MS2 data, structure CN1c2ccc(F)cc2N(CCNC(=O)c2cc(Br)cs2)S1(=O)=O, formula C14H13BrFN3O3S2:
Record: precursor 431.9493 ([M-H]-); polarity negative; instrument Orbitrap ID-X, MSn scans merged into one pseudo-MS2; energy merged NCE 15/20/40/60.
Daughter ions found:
201.014 100 C7H6FN2O2S-
135.036 32 C7H4FN2-
102.022 22
185.990 20 C6H3FN2O2S-
91.030 16
122.029 13
117.046 5 C7H5N2-
115.030 3 C7H3N2-
64.019 2
137.052 2 C7H6FN2-
